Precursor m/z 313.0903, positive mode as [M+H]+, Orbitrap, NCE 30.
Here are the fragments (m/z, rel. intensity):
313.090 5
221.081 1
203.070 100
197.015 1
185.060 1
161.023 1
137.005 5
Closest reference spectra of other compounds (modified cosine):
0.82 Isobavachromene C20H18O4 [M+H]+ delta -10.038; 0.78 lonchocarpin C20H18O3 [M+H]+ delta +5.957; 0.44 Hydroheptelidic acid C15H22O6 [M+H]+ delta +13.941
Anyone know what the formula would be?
C18H16O3S
What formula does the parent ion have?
C18H17O3S+
SMILES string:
CC1(C)C=Cc2c(ccc(C(=O)C=Cc3cccs3)c2O)O1
Give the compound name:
SYP-5
